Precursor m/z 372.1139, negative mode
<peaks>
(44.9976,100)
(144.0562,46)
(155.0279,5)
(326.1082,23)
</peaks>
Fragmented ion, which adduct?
[M+HCOO]-
What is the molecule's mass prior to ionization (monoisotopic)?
327.1154
Determine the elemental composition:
C16H17N5OS
Does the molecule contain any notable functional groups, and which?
urea, pyridine, thiophene, pyrazole
Enter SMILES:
c1c(-c2ccncc2)cnn1CCNC(=O)NCc1cccs1
Instrument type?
Orbitrap ID-X
Which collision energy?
NCE 20%
